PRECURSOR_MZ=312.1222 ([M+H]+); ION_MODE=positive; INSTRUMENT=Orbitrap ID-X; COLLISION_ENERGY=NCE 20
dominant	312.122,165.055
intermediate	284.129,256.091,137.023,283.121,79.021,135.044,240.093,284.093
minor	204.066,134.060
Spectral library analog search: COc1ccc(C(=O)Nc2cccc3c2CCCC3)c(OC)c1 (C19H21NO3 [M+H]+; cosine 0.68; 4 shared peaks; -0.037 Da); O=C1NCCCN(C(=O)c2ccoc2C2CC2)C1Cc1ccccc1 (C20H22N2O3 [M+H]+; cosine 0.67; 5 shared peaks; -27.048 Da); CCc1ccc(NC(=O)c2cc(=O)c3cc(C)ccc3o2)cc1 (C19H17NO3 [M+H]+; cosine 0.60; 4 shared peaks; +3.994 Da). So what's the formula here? C18H17NO4. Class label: Phenol ethers. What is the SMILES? CCOc1ccc(-c2oncc2-c2ccc(OC)cc2)c(O)c1.
